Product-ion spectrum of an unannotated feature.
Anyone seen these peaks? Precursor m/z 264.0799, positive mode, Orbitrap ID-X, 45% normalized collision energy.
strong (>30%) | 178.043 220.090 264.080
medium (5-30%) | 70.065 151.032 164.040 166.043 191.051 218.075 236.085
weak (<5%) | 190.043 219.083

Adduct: [M+H]+
Neutral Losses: CO (carbon monoxide) to 236.085, CO2 (carbon dioxide) to 220.090, CH2O2 (formic acid (or H2O + CO)) to 218.075
Formula: C12H13N3O2S
Name: 1-{6-methylthieno[2,3-d]pyrimidin-4-yl}pyrrolidine-2-carboxylic acid
Smiles: Cc1cc2c(N3CCCC3C(=O)O)ncnc2s1
